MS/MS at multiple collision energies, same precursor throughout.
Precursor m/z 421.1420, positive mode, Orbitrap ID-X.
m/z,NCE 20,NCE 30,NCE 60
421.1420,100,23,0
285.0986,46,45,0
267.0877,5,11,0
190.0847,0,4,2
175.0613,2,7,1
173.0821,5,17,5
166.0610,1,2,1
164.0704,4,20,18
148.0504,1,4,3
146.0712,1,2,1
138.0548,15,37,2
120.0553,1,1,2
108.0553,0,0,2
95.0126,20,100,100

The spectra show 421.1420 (C21H18FN6O3+) as the strongest signal at low energy, with 95.0126 (C5H3O2+) taking its place at high energy.
adduct: [M+H]+
formula: C21H17FN6O3
smiles: o1cccc1C(=O)N1CCN(c2ncncc2-c2nc(-c3ccccc3F)no2)CC1
